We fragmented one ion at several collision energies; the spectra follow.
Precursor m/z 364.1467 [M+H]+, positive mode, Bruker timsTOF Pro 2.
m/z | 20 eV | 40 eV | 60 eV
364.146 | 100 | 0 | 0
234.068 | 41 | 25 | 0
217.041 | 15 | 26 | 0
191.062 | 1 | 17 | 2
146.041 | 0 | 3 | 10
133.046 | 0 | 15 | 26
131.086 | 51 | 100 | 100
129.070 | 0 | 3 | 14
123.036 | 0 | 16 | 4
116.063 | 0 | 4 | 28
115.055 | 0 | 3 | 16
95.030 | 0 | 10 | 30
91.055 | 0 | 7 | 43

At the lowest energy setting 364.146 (C21H19FN3O2+) is the base peak; at the highest, 131.086 (C10H11+) is.
Q: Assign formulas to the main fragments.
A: 234.068 C11H9FN3O2+, 217.041 C11H6FN2O2+, 191.062 C10H8FN2O+, 131.086 C10H11+, 115.055 C9H7+, 95.030 C6H4F+
Q: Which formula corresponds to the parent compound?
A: C21H18FN3O2
Q: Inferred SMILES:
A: Cc1ccc2c(c1)CCC2NC(=O)c1ccc(=O)n(-c2ccc(F)cc2)n1
Q: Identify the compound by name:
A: 1-(4-fluorophenyl)-N-(5-methyl-2,3-dihydro-1H-inden-1-yl)-6-oxo-1,6-dihydropyridazine-3-carboxamide
